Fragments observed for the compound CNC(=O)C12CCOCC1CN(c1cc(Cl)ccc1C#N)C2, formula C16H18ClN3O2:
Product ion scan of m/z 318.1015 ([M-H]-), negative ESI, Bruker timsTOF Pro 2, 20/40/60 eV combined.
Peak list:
TALL (above 30% of base peak)	318.102 [C16H17ClN3O2-], 261.081 [C14H14ClN2O-], 231.070 [C13H12ClN2-], 154.088 [C8H12NO2-], 151.007 [C7H4ClN2-]
MEDIUM (5-30%)	243.070 [C14H12ClN2-], 126.093 [C7H12NO-], 97.066 [C6H9O-]
CCS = 176.7
